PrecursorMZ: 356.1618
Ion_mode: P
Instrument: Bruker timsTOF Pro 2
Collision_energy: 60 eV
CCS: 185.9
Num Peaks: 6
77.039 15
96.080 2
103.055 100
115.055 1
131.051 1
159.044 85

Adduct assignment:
[M+H]+
So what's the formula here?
C19H21N3O4
Hallmark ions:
77.039 = phenyl
Identify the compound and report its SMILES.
Cc1noc(CC2(O)CCCN(C(=O)c3cc4cccc(C)c4o3)C2)n1
Name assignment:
3-[(3-methyl-1,2,4-oxadiazol-5-yl)methyl]-1-(7-methyl-1-benzofuran-2-carbonyl)piperidin-3-ol
